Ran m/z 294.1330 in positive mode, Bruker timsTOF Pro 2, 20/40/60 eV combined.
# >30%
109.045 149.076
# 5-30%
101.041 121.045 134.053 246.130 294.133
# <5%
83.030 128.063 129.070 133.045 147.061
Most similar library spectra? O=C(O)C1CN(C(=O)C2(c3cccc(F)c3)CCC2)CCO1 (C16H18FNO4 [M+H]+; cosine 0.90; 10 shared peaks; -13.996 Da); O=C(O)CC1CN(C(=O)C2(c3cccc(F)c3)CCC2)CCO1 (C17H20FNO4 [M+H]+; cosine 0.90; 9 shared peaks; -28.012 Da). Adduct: [M+H-H2O]+. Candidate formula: C16H22FNO2S. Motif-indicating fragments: 109.045 = fluorobenzyl. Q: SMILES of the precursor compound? CSCC(C)(O)CNC(=O)C1(c2cccc(F)c2)CCC1.
